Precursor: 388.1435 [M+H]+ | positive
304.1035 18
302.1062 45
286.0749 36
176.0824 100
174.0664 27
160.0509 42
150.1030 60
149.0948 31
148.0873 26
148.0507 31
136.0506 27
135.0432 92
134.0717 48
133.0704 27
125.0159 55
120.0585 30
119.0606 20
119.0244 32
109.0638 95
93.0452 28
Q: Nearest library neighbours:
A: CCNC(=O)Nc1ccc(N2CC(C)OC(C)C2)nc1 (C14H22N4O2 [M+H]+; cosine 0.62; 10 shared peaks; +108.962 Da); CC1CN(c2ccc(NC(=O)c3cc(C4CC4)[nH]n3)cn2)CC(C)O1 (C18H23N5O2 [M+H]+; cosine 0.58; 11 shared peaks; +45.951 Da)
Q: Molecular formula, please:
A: C20H22ClN3O3
Q: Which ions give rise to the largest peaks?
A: 302.1062 C16H17ClN3O+; 286.0749 C15H13ClN3O+; 176.0824 C9H10N3O+; 160.0509 C8H6N3O+; 150.1030 C8H12N3+; 134.0717 C7H8N3+; 125.0159 C7H6Cl+; 119.0244 C6H3N2O+
Q: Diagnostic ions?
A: 125.0159 = chlorobenzyl
Q: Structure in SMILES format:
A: CC1CN(c2ccc(NC(=O)C3Cc4cc(Cl)ccc4O3)cn2)CC(C)O1
Q: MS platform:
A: Bruker timsTOF Pro 2
Q: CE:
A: 60 eV
Q: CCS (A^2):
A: 205.1
